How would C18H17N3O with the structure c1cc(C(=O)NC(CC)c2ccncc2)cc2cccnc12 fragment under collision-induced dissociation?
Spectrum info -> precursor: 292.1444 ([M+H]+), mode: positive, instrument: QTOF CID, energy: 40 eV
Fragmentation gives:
80.0504[13], 101.0393[3], 107.0612[100], 108.0813[3], 120.0814[6], 128.0502[43], 129.0581[21], 156.0455[84], 173.0723[4], 292.1452[5]
CCS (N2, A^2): 179.4
